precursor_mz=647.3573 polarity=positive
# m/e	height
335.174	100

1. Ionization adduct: [2M+Na]+
2. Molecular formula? C19H24N2O2
3. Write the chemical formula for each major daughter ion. 335.174 C19H24N2NaO2+
4. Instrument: Bruker timsTOF Pro 2
5. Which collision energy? stepped 20/40/60 eV
6. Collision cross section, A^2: 252.3
